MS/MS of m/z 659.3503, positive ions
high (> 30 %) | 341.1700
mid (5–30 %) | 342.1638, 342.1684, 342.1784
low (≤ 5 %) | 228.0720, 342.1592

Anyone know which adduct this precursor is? [2M+Na]+
Which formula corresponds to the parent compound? C15H22N6O2
Top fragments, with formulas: 341.1700 C15H22N6NaO2+
Instrument: Bruker timsTOF Pro 2
Which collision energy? 60 eV
CCS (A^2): 264.8
